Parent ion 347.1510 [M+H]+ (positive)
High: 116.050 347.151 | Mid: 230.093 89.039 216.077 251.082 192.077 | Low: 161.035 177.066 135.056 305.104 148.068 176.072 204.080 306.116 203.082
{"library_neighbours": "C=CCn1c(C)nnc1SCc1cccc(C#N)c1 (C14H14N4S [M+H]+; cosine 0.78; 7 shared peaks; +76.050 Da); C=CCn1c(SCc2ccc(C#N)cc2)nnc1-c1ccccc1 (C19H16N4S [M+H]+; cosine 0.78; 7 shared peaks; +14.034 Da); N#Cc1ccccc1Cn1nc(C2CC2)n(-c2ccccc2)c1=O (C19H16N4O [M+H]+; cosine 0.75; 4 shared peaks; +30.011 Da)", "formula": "C20H18N4O2", "groups": "amide; nitrile; benzene ring; pyridine", "smiles": "c1cc(C#N)ccc1CN(CC=C)C(=O)c1cc(C)nc2onc(C)c12", "instrument": "Bruker timsTOF Pro 2", "collision_energy": "20/40/60 eV combined", "ccs": "184.8"}
